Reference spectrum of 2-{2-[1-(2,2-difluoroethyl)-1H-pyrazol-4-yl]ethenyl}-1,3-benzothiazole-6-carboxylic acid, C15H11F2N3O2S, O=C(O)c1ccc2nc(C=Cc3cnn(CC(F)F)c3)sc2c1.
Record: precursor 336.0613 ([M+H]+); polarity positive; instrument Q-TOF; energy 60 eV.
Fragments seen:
109.011 44
172.022 41
173.029 100
174.037 53
186.038 25
199.032 27
211.033 43
217.019 73
218.027 55
230.028 47
255.022 48
257.038 62
CCS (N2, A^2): 181.9
